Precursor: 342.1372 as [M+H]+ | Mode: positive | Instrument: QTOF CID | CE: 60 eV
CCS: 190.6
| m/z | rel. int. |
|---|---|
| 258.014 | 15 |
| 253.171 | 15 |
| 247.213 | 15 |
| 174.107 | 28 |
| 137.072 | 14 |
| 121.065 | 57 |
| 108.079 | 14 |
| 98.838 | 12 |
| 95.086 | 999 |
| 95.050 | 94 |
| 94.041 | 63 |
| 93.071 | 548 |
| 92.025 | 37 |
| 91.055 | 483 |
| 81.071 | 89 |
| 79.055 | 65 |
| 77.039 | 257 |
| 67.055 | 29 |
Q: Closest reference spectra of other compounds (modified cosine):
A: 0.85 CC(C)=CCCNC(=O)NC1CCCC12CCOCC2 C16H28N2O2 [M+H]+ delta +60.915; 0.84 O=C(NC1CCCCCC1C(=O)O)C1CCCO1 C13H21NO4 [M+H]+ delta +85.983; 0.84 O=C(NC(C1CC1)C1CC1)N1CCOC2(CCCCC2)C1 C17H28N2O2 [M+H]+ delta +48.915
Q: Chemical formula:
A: C16H23NO5S
Q: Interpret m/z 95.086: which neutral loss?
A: C9H13NO5S
Q: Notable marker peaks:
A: 77.039 = phenyl
Q: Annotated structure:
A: CCOc1cccc(S(=O)(=O)NCC2CCC(C(=O)O)CC2)c1
Q: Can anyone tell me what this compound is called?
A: (1r,4r)-4-[(3-ethoxybenzenesulfonamido)methyl]cyclohexane-1-carboxylic acid
